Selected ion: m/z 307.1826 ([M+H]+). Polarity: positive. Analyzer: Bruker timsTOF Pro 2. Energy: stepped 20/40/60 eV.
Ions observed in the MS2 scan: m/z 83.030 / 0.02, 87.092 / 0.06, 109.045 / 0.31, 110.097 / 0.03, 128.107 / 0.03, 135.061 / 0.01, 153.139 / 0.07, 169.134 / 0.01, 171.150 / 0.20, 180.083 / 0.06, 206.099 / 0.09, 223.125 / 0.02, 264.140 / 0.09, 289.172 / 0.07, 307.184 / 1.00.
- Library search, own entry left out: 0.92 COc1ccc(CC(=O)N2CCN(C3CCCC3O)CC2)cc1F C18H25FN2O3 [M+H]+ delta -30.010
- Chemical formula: C17H23FN2O2
- Which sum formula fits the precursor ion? C17H24FN2O2+
- What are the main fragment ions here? 206.099 C12H13FNO+, 171.150 C9H19N2O+, 109.045 C7H6F+
- Which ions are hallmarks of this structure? 109.045 = fluorobenzyl
- Resolved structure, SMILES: c1(F)cccc(CC(=O)N2CCN(C3CCCC3O)CC2)c1
